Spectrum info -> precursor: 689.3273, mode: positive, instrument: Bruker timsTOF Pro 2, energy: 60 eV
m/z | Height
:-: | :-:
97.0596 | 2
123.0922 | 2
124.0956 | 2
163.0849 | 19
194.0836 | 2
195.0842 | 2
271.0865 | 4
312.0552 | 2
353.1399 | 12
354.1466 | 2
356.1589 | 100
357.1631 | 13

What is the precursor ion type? [2M+Na]+
Neutral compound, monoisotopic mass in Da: 333.1689
Give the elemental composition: C17H23N3O4
Peak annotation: 356.1589 C17H23N3NaO4+, 163.0849 C7H12N2NaO+
Compound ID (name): methyl 2-ethyl-4-methyl-5-{4-oxo-3,9-diazabicyclo[4.2.1]nonane-9-carbonyl}-1H-pyrrole-3-carboxylate
What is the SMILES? CCc1[nH]c(C(=O)N2C3CCC2CC(=O)NC3)c(C)c1C(=O)OC
